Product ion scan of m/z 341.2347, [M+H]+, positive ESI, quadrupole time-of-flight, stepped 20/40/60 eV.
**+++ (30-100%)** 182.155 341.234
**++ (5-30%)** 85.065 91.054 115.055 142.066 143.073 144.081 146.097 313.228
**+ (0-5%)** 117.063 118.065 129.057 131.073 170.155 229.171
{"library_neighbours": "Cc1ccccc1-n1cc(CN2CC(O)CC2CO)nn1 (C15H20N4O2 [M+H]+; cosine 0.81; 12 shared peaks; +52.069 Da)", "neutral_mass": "340.2263", "formula": "C20H28N4O", "smiles": "N1(Cc2cn(-c3ccccc3C)nn2)CCCC(C2CCCCO2)C1", "name": "1-{[1-(2-methylphenyl)-1H-1,2,3-triazol-4-yl]methyl}-3-(oxan-2-yl)piperidine"}
